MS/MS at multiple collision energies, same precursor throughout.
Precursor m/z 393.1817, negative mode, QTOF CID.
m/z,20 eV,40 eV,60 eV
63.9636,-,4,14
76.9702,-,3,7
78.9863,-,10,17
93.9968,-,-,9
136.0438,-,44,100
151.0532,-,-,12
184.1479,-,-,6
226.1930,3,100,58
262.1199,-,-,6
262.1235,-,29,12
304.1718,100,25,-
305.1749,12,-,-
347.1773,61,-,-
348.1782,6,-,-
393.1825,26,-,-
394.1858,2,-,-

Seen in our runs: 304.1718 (C13H26N3O3S-) tops the low-energy scan, 136.0438 (C4H10NO2S-) tops the high-energy scan.
Adduct:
[M+HCOO]-
What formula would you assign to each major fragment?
347.1773 C14H27N4O4S-, 304.1718 C13H26N3O3S-, 262.1235 C10H20N3O3S-, 226.1930 C12H24N3O-, 151.0532 C4H11N2O2S-, 136.0438 C4H10NO2S-, 78.9863 CH3O2S-, 63.9636 O2S-
Formula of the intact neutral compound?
C14H28N4O4S
Structure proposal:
CC(C)N(CCCNC(=O)C1CCCN(C(N)=O)C1)S(C)(=O)=O
